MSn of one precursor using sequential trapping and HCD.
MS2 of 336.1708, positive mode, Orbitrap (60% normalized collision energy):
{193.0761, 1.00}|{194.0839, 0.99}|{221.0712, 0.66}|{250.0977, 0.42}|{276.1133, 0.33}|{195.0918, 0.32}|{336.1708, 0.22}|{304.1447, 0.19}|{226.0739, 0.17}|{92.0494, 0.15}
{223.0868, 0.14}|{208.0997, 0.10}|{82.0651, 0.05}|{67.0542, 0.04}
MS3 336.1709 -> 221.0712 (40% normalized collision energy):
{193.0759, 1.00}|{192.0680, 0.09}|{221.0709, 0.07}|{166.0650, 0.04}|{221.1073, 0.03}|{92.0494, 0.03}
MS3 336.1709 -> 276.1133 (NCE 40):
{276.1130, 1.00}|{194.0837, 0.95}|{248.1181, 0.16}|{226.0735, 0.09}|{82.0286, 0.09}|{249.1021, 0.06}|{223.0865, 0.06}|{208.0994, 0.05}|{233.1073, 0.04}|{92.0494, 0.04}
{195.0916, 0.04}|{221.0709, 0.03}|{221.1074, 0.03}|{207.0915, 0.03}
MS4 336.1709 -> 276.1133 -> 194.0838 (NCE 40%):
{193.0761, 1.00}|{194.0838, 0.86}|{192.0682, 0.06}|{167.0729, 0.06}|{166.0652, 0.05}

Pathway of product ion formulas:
C20H22N3O2+ -(C6H13NO)-> C14H9N2O+
C20H22N3O2+ -(C3H8O)-> C17H14N3O+ -(C4H4NO)-> C13H10N2+
- Adduct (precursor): [M+H]+
- Which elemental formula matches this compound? C20H21N3O2
- So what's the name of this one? 1-[4-(3-methoxypiperidine-1-carbonyl)phenyl]-1H-1,3-benzodiazole
- Compound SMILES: COC1CCCN(C(=O)c2ccc(-n3cnc4ccccc43)cc2)C1
